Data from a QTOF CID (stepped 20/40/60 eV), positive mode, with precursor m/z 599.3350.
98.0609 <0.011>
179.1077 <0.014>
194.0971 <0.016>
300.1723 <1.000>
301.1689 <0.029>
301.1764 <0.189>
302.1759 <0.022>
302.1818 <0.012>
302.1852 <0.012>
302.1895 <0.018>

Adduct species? [2M+H]+. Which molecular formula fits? C17H21N3O2. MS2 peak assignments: 300.1723 C17H22N3O2+. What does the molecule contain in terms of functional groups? amide, benzene ring, pyrimidine. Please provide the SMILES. c1(NC(=O)C(C)(C)C)cccc(-c2nc(CC)cc(=O)[nH]2)c1.
